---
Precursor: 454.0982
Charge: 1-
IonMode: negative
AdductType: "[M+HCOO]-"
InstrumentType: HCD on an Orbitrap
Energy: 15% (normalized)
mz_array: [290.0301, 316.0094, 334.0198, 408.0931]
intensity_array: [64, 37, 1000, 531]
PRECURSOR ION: C19H25BrN3O5-
FORMULA: C18H24BrN3O3
GROUPS: amide, aniline nitrogen, carbamate, benzene ring, piperidine, pyrrolidine, aryl bromide
SMILES: O=C(OC(C)(C)C)N1C2CCC(C2)C1C(=O)Nc1ccc(Br)cc1N
